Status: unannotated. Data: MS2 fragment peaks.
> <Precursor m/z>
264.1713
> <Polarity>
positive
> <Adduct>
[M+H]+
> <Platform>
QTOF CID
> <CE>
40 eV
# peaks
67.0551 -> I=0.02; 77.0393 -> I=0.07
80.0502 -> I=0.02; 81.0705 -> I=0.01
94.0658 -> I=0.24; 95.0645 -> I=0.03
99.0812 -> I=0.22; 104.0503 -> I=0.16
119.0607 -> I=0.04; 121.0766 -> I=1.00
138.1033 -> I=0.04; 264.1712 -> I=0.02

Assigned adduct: [M+H]+. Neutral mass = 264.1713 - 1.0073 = 263.1640 Da.
Neutral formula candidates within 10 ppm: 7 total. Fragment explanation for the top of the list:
C7H21N9S -0.1 ppm, 19%
C14H21N3O2 +2.5 ppm, 98%
C12H26NO3P -3.8 ppm, 15%
C7H18FN9O +8.3 ppm, 30%
Given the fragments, C14H21N3O2 is the most plausible formula (+2.5 ppm; RDBE 6).
Proposed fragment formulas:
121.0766 C7H9N2+, loss of C7H13NO2
104.0503 C7H6N+, loss of C7H16N2O2
99.0812 C6H11O+, loss of C8H11N3O
94.0658 C6H8N+, loss of C8H14N2O2
77.0393 C6H5+, loss of C8H17N3O2
Rough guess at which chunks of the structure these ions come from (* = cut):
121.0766 *C1CCc2[nH]cnc2C1
99.0812 *C1(C)CCCOC1
Solution: 3-methyl-N-(4,5,6,7-tetrahydro-1H-1,3-benzodiazol-5-yl)oxane-3-carboxamide (C14H21N3O2), SMILES CC1(C(=O)NC2CCc3[nH]cnc3C2)CCCOC1.
